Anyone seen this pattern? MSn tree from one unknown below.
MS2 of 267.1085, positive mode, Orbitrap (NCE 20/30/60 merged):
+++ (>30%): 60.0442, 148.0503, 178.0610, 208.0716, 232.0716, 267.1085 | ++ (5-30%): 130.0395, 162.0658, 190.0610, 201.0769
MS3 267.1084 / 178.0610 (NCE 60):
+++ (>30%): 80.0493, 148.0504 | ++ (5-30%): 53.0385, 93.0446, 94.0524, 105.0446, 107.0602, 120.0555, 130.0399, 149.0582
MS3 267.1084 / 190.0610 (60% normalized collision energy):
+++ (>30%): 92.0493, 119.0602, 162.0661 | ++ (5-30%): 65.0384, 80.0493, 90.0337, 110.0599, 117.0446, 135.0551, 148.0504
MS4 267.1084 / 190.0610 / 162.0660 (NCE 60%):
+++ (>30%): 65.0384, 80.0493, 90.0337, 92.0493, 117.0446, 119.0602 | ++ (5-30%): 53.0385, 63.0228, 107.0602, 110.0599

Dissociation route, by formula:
C11H15N4O4+, minus C3H7NO2 gives C8H8N3O2+
C11H15N4O4+, minus C2H7NO2 gives C9H8N3O2+, minus CO gives C8H8N3O+
1. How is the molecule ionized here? [M+H]+
2. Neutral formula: C11H14N4O4
3. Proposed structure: O=c1nc[nH]c2c(C3NC(CO)C(O)C3O)c[nH]c12
4. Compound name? Forodesine
